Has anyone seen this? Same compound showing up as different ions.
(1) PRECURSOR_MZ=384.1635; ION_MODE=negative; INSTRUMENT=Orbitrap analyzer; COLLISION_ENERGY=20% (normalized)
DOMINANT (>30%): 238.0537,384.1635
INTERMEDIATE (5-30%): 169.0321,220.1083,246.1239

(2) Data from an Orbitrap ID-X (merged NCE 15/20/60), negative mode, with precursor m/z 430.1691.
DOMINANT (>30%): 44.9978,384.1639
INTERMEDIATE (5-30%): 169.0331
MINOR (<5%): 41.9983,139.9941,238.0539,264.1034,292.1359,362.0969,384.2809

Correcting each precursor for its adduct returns 385.1708 from 384.1635 as [M-H]-; 385.1709 from 430.1691 as [M+HCOO]-.
MolecularFormula: C22H27NO3S. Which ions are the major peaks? from the [M-H]- precursor, 238.0537 C11H12NO3S-, 169.0321 C8H9O2S-. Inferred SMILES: CCS(=O)(=O)c1ccc(C(C)NC(=O)C2(c3cccc(C)c3)CCC2)cc1.
